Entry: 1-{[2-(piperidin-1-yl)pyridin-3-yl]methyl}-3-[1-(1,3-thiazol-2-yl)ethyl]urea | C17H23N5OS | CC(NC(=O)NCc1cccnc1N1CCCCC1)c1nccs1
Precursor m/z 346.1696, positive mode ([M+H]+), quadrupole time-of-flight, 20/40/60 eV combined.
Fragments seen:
218.130	100 (C12H16N3O+)
175.124	58 (C11H15N2+)
147.092	51 (C9H11N2+)
163.124	16 (C10H15N2+)
346.170	16 (C17H24N5OS+)
112.022	13 (C5H6NS+)
92.050	12 (C6H6N+)
132.068	5 (C8H8N2+)
CCS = 179.4
